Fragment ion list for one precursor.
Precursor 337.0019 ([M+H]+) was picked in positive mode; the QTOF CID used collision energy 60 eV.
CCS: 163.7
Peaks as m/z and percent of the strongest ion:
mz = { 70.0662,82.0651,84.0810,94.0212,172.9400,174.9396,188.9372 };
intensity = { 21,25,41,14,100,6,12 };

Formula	C11H14BrFN2O2S
Smiles	O=S(=O)(NCC1CCCN1)c1ccc(F)cc1Br
Name	2-bromo-4-fluoro-N-[(pyrrolidin-2-yl)methyl]benzene-1-sulfonamide
